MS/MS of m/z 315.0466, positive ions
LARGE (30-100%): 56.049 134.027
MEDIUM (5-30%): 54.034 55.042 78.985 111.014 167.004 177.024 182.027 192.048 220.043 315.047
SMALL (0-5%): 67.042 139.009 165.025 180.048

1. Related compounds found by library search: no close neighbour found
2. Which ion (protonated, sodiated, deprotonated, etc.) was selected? [M+H]+
3. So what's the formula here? C12H14N2O4S2
4. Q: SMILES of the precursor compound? O(c1nc2c(OC)cccc2s1)C1CN(S(C)(=O)=O)C1
5. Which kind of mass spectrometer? Orbitrap ID-X, MSn scans merged into one pseudo-MS2
6. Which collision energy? NCE 15/20/40/60 merged
